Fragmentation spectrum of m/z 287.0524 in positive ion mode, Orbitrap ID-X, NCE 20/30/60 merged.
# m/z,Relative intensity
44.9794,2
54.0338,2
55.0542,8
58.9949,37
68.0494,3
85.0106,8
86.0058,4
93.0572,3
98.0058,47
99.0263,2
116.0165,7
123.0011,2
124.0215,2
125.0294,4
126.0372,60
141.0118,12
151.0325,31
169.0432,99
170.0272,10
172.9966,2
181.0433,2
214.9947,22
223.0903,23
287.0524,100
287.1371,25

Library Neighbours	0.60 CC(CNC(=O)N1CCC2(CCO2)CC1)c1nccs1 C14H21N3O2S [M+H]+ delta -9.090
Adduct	[M+H]+
Candidate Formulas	C9H8F2N6OS (+1.0 ppm), C11H14N2O3S2 (+1.9 ppm), C6H9F3N6O2S (-3.0 ppm), C9H19O4PS2 (-3.9 ppm), C10H10N2O8 (+4.9 ppm); 30 CHNOPSFCl formulas within 5 ppm
Formula	C11H14N2O3S2
Precursor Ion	C11H15N2O3S2+
Fragments	169.0432 C7H9N2OS+; 151.0325 C7H7N2S+; 126.0372 C6H8NS+; 98.0058 C4H4NS+; 58.9949 C2H3S+
Smiles	O=C(NS(=O)(=O)C1CCC1)c1cnc(C2CC2)s1
